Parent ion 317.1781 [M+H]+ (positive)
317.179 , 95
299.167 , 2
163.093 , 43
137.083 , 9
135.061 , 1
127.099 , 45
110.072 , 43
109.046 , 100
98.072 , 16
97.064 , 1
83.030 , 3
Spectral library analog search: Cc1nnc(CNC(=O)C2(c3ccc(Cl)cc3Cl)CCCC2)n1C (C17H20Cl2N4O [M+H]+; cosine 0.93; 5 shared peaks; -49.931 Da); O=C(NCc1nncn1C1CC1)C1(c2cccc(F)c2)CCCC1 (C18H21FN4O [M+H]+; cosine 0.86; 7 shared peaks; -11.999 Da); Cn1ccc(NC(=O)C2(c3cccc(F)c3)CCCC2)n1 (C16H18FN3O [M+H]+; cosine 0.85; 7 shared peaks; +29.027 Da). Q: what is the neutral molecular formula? C17H21FN4O. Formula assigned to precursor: C17H22FN4O+. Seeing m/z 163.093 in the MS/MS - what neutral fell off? C6H10N4O. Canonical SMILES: Cn1cnnc1CCNC(=O)C1(c2ccc(F)cc2)CCCC1. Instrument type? Bruker timsTOF Pro 2. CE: stepped 20/40/60 eV. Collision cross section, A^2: 176.8.
